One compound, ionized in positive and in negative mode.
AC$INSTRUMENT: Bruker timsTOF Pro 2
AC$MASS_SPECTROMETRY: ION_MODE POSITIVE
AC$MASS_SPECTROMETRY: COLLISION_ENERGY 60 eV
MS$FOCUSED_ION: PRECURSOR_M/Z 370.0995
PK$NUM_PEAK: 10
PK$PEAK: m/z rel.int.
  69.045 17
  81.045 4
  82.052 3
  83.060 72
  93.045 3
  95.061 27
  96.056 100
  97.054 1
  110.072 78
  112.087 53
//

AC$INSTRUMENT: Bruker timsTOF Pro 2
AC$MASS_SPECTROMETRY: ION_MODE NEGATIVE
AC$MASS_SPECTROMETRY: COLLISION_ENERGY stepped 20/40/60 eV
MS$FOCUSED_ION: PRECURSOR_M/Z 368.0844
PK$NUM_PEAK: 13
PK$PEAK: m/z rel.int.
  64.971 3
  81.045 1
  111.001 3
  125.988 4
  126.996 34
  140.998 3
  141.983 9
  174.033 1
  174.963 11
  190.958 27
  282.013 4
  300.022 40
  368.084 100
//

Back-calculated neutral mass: 369.0922 from 370.0995 as [M+H]+, 369.0917 from 368.0844 as [M-H]-.
formula: C16H20ClN3O3S
fragments: from the [M-H]- precursor, 300.022 C11H11ClN3O3S-, 282.013 C11H9ClN3O2S-, 190.958 C6H4ClO3S-, 174.963 C6H4ClO2S-, 126.996 C6H4ClO-
smiles: Cn1cncc1CNS(=O)(=O)c1cc(Cl)ccc1OCCC1CC1
name: 5-chloro-2-(2-cyclopropylethoxy)-N-[(1-methyl-1H-imidazol-5-yl)methyl]benzene-1-sulfonamide
